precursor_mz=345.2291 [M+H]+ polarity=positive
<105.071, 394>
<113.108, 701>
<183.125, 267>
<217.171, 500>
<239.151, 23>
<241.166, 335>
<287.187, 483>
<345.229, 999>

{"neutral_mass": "344.2212", "candidate_formulas": "C19H28N4O2 (+1.7 ppm), C18H33ClN2O2 (-3.6 ppm), C14H28F4N4O (+5.5 ppm), C14H26F2N8 (-8.8 ppm); 24 CHNOPSFCl formulas within 10 ppm", "formula": "C19H28N4O2", "fragments": "287.187 C16H23N4O+, 241.166 C11H21N4O2+, 217.171 C14H21N2+, 113.108 C6H13N2+, 105.071 C8H9+", "groups": "methoxy; tertiary amine; benzene ring", "smiles": "COC(C)c1noc(CN2CCCN(C(C)c3ccccc3)CC2)n1", "instrument": "Bruker timsTOF Pro 2", "collision_energy": "20 eV", "ccs": "178.6"}
